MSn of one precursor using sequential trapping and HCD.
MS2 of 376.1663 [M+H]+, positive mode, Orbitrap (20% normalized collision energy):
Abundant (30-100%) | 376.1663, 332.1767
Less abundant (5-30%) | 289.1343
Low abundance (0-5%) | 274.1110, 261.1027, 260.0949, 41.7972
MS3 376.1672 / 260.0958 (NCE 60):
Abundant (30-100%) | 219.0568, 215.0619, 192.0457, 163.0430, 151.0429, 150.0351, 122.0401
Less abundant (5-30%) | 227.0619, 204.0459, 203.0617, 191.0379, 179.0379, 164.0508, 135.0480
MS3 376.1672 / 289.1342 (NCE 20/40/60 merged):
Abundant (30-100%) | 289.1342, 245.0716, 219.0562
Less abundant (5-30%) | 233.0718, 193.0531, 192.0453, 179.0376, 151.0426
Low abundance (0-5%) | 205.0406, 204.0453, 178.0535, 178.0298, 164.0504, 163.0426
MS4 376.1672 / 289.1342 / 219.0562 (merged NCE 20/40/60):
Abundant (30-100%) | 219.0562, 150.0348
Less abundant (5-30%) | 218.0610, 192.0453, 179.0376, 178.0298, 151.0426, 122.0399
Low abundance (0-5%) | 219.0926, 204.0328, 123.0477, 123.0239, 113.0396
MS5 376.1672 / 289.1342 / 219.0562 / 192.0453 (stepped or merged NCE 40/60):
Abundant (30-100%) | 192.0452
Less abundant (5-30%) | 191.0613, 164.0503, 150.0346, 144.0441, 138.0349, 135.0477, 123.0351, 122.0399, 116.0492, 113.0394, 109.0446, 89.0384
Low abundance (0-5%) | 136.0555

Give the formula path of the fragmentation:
C19H23FN3O4+, minus C5H10NO2 gives C14H13FN2O2+
C19H23FN3O4+, minus C3H5NO2 gives C16H18FN2O2+, minus C5H10 gives C11H8FN2O2+, minus CHN gives C10H7FNO2+
Formula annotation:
C19H22FN3O4
Class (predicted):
Organoheterocyclic compounds > Quinolines and derivatives > Quinoline carboxylic acids
In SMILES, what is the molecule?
C1CN(c2c(F)cc3c(=O)c(C(=O)O)cn(C4CC4)c3c2OC)CC(C)N1
What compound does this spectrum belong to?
Gatifloxacin
